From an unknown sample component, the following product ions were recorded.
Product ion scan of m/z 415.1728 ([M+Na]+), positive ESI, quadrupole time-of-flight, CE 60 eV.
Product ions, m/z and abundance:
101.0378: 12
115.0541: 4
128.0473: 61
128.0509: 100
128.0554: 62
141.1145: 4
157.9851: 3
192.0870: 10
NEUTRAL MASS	392.1848
PRECURSOR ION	C22H24N4NaO3+
FRAGMENTS	192.0870 C8H13N2NaO2+; 128.0509 C9H6N+
FORMULA	C22H24N4O3
RDBE	13
GROUPS	amide, benzene ring, pyridine, piperidine
SMILES	O=C(c1ccc2ccccc2n1)N1CCCCC1c1nnc(C2CCOCC2)o1
